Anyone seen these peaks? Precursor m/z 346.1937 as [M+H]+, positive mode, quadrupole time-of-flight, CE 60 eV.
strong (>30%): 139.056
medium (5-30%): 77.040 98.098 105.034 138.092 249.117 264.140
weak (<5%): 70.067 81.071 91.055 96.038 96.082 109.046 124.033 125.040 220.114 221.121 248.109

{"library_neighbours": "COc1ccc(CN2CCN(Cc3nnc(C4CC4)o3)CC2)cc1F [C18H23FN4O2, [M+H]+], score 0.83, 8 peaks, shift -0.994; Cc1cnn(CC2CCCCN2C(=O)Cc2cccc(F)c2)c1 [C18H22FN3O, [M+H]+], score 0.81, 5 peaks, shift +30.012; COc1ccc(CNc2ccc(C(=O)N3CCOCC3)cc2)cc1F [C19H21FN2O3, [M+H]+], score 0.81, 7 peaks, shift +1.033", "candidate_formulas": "C19H24FN3O2 (+3.4 ppm), C15H30ClF2NO3 (-5.2 ppm), C14H25ClFN7 (+5.9 ppm); 38 CHNOPSFCl formulas within 10 ppm", "formula": "C19H24FN3O2", "precursor_ion": "C19H25FN3O2+", "fragments": "264.140 C15H19FNO2+; 249.117 C14H16FNO2+; 139.056 C8H8FO+; 109.046 C7H6F+; 98.098 C6H12N+", "smiles": "COc1ccc(CC(=O)N2CCCCC2Cn2cc(C)cn2)cc1F"}
